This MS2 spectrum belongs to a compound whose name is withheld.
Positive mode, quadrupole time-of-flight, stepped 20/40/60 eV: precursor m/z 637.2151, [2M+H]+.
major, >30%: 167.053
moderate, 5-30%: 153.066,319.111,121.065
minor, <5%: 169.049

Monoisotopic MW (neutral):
318.1038
Interpreted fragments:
167.053 C9H11OS+, 153.066 C7H9N2O2+
What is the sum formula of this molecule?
C16H18N2O3S
What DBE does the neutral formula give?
9
Moieties:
amide; phenol; benzene ring; pyridine
Elucidated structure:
CC(c1ccc(S(C)=O)cc1)N(C)C(=O)c1ncccc1O
